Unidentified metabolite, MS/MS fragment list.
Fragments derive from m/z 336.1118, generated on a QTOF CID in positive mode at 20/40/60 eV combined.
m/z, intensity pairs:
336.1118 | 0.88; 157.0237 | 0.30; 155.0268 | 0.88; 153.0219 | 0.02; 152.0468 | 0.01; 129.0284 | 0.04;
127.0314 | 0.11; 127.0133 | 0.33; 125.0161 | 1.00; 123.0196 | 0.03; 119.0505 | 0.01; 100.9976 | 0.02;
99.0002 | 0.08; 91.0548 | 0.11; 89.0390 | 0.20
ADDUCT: [M+H]+
FORMULA: C16H18ClN3O3
NAME: N-[(5-chloro-2-methoxyphenyl)methyl]-6-oxo-1-propyl-1,6-dihydropyridazine-3-carboxamide
SMILES: CCCn1nc(C(=O)NCc2cc(Cl)ccc2OC)ccc1=O
